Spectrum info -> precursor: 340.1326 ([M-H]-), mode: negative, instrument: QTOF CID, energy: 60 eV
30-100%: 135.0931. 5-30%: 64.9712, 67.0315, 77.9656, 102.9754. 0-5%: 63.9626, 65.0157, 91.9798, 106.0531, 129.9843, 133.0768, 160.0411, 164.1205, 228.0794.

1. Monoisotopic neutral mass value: 341.1409
2. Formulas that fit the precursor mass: C14H26F2NO2PS (+2.6 ppm), C15H23N3O4S (-3.1 ppm), C15H20F5NO2 (-4.5 ppm), C15H21ClFN5O (-5.8 ppm), C12H20N7O3P (+9.8 ppm); 53 CHNOPSFCl formulas within 10 ppm
3. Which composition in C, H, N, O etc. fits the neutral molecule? C15H23N3O4S
4. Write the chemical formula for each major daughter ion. 135.0931 C8H11N2-; 133.0768 C8H9N2-; 77.9656 NO2S-; 67.0315 C3H3N2-; 64.9712 HO2S-; 63.9626 O2S-
5. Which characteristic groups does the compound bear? carboxylic acid; sulfonamide; piperidine; pyrazole
6. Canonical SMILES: O=C(O)CC1CCCN(S(=O)(=O)c2cnn(C3CCCC3)c2)C1
